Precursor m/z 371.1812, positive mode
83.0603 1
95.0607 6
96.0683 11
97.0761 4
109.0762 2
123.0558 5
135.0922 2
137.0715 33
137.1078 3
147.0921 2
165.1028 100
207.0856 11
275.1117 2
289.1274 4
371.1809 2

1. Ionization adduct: [M+H]+
2. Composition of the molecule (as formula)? C16H21F3N6O
3. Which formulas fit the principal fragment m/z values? 289.1274 C12H16F3N4O+; 207.0856 C7H10F3N4+; 165.1028 C9H13N2O+; 137.0715 C7H9N2O+; 123.0558 C6H7N2O+; 97.0761 C5H9N2+; 95.0607 C5H7N2+
4. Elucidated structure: CN(C)c1cc(C(F)(F)F)nc(NC2CCCOC2c2nccn2C)n1
5. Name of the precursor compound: N4,N4-dimethyl-N2-[(2S,3S)-2-(1-methyl-1H-imidazol-2-yl)oxan-3-yl]-6-(trifluoromethyl)pyrimidine-2,4-diamine
6. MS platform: Bruker timsTOF Pro 2
7. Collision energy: 40 eV
8. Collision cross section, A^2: 182.3
